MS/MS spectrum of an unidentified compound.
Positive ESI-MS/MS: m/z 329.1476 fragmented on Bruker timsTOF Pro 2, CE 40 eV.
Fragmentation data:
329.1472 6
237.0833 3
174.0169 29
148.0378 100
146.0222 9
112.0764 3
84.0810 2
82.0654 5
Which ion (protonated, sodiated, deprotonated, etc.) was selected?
[M+H]+
Neutral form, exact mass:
328.1399
Substructure-indicative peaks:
84.0810 = tetrahydropyridinium (piperidine type)
Molecular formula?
C16H19F3N2O2
Name:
4-[3-(cyclopropylmethoxy)piperidine-1-carbonyl]-3-(trifluoromethyl)pyridine
Annotated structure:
O=C(c1ccncc1C(F)(F)F)N1CCCC(OCC2CC2)C1
